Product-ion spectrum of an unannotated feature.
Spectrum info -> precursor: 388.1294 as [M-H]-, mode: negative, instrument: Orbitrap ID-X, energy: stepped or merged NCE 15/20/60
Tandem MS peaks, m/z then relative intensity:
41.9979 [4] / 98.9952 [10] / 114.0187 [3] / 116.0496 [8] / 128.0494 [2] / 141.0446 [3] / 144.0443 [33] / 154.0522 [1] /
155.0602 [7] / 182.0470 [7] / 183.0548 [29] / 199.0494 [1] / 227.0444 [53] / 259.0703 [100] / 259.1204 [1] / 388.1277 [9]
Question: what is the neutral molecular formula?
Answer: C22H19N3O4
Question: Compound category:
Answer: Organic acids and derivatives / Carboxylic acids and derivatives
Question: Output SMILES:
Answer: COC(=O)C(Cc1c[nH]c2ccccc12)NC(=O)c1cc(=O)[nH]c2ccccc12
